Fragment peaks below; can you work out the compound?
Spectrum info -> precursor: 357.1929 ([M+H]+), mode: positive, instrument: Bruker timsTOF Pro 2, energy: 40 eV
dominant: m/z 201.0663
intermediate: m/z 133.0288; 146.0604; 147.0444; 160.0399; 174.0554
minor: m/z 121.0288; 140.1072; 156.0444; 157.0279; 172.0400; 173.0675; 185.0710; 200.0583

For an [M+H]+ ion, the uncharged species has mass 357.1929 - 1.0073 = 356.1856 Da.
Filtering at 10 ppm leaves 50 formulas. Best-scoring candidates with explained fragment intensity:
C12H24N10OS +0.3 ppm, 95%
C14H27F3N4OS -0.4 ppm, 94%
C19H24N4O3 +2.2 ppm, 100%
C14H25ClN8O +4.6 ppm, 98%
C12H29FN6OS2 +7.8 ppm, 94%
Tie-break: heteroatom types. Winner C19H24N4O3 (+2.2 ppm, RDBE 10); runner-up C14H25ClN8O needs more element kinds.
Fragments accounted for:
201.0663 C11H9N2O2+, loss of C8H16N2O
174.0554 C10H8NO2+, loss of C9H17N3O
160.0399 C9H6NO2+, loss of C10H19N3O
147.0444 C9H7O2+, loss of C10H18N4O
146.0604 C9H8NO+, loss of C10H17N3O2
140.1072 C8H14NO+, loss of C11H11N3O2
133.0288 C8H5O2+, loss of C11H20N4O
121.0288 C7H5O2+, loss of C12H20N4O
The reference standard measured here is N-[(4-cyclopropylmorpholin-2-yl)methyl]-2-[(1-methyl-1H-pyrazol-4-yl)oxy]benzamide, C19H24N4O3, Cn1cc(Oc2ccccc2C(=O)NCC2CN(C3CC3)CCO2)cn1.
